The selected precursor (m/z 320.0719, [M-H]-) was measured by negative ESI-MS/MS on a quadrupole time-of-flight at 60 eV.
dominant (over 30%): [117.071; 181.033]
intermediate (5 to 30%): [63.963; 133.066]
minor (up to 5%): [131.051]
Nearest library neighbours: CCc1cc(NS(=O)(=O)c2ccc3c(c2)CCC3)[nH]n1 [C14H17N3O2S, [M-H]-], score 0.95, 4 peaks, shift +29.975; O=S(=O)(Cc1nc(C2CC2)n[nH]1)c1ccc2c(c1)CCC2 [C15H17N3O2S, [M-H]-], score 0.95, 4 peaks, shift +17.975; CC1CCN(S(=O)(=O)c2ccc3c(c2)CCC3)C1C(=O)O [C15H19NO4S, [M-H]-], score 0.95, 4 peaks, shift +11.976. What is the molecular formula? C14H15N3O4S. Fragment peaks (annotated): 181.033 C9H9O2S-; 117.071 C9H9-; 63.963 O2S-. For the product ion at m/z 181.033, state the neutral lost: C5H5N3O2. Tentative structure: Cn1ncc(NS(=O)(=O)c2ccc3c(c2)CCC3)c1C(=O)O.
